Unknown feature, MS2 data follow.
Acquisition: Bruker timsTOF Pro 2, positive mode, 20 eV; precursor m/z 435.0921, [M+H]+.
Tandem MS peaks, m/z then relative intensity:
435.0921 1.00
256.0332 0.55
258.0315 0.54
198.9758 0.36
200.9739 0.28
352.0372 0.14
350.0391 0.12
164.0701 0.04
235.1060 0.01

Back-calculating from [M+H]+, 435.0921 - 1.0073 yields a neutral mass of 434.0848 Da.
The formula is C20H23BrN2O4 (+1.6 ppm, RDBE 10).
Can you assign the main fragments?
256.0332 C11H15BrNO+, loss of C9H9NO3
198.9758 C8H8BrO+, loss of C12H16N2O3
164.0701 C9H10NO2+, loss of C11H14BrNO2
Parts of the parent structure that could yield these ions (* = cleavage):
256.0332 *C(C)N(C)Cc1cc(Br)ccc1OC
198.9758 *Cc1cc(Br)ccc1OC
What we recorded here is 2-{[(5-bromo-2-methoxyphenyl)methyl](methyl)amino}-N-(2,3-dihydro-1,4-benzodioxin-6-yl)propanamide, with formula C20H23BrN2O4 and SMILES COc1ccc(Br)cc1CN(C)C(C)C(=O)Nc1ccc2c(c1)OCCO2.
